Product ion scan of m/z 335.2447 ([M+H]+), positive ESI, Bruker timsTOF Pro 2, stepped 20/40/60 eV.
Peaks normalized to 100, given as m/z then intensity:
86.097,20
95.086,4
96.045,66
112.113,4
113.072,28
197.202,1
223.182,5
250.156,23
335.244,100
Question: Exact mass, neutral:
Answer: 334.2369
Question: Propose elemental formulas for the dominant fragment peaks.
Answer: 250.156 C13H20N3O2+; 223.182 C13H23N2O+; 113.072 C5H9N2O+; 112.113 C7H14N+; 96.045 C5H6NO+; 95.086 C7H11+; 86.097 C5H12N+
Question: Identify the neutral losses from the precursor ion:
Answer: C5H11N (piperidine) to 250.156
Question: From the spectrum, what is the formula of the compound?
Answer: C18H30N4O2
Question: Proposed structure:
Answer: Cc1ocnc1CNC(=O)NCC1(N2CCCCC2)CCCCC1
